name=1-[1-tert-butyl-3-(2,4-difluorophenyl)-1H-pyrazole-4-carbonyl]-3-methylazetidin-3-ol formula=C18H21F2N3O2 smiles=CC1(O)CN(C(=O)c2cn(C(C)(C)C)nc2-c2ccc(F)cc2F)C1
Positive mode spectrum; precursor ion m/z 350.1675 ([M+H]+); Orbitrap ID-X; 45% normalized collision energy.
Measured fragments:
big peaks: 207.0365 | mid-size peaks: 70.0650,294.1053 | small peaks: 88.0756,201.0659
